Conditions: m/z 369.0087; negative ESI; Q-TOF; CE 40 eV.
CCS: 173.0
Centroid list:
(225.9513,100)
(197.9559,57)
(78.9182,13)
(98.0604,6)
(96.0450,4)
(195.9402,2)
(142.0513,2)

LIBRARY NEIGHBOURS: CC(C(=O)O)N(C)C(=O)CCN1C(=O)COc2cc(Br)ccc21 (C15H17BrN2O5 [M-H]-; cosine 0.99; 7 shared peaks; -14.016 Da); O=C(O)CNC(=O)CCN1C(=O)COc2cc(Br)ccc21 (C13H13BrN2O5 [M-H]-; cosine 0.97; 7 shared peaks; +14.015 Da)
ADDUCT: [M-H]-
FORMULA: C14H15BrN2O5
FRAGMENTS: 225.9513 C8H5BrNO2-; 197.9559 C7H5BrNO-; 98.0604 C5H8NO-; 96.0450 C5H6NO-; 78.9182 Br-
SMILES: CN(CC(=O)O)C(=O)CCN1C(=O)COc2cc(Br)ccc21
